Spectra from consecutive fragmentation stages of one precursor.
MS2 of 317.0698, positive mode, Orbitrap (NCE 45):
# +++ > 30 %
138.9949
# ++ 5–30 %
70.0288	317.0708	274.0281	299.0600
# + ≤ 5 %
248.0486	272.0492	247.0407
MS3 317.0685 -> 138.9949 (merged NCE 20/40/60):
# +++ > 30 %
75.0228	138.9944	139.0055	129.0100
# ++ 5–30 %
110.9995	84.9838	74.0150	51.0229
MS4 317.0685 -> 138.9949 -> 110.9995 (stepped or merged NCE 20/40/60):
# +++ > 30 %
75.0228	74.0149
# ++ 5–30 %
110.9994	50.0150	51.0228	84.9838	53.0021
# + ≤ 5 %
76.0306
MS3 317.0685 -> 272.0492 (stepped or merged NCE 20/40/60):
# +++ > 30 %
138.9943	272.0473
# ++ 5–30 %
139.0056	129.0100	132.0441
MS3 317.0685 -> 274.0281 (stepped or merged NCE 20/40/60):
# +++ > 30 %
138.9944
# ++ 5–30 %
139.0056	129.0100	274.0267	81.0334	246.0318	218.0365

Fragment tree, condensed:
C16H14ClN2O3+ -(C9H10N2O2)-> C7H4ClO+ -(CO)-> C6H4Cl+
C16H14ClN2O3+ -(CH3NO)-> C15H11ClNO2+
C16H14ClN2O3+ -(C2H5N)-> C14H9ClNO3+
Adduct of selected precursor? [M+H]+
Chemical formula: C16H13ClN2O3
Resolved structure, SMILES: O=C(Nc1ccc2c(c1)C(=O)NCCO2)c1cccc(Cl)c1
